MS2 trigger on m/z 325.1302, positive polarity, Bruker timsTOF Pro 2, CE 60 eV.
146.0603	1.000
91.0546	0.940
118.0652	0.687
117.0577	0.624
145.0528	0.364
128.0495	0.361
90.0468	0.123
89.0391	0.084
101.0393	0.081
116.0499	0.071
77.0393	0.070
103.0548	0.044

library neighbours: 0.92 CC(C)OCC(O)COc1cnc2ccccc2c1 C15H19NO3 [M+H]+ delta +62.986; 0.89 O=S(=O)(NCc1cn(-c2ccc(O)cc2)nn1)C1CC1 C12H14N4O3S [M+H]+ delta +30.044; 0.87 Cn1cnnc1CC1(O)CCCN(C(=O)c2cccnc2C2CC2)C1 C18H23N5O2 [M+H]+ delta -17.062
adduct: [M+H]+
formula: C17H16N4O3
precursor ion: C17H17N4O3+
fragments: 146.0603 C9H8NO+, 128.0495 C9H6N+, 118.0652 C8H8N+, 117.0577 C8H7N+, 91.0546 C7H7+
smiles: O=C(NCc1ccc2c(c1)CNC2=O)c1cc(=O)[nH]c(C2CC2)n1
